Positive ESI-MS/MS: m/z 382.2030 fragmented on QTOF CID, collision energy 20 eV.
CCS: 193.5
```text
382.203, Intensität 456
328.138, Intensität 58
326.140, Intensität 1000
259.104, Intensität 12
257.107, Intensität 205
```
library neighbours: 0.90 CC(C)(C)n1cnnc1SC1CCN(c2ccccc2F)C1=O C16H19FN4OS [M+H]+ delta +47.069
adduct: [M+H]+
neutral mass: 381.1947
candidate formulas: C16H27N7O2S (+2.7 ppm), C16H30F2N3O3P (-9.3 ppm), C17H30ClF2N3O2 (-9.8 ppm); 53 CHNOPSFCl formulas within 10 ppm
formula: C16H27N7O2S
smiles: Cc1nc(S(=O)(=O)N2CCN(Cc3ncnn3C(C)(C)C)CC2)cn1C
name: 1-[(1-tert-butyl-1H-1,2,4-triazol-5-yl)methyl]-4-[(1,2-dimethyl-1H-imidazol-4-yl)sulfonyl]piperazine
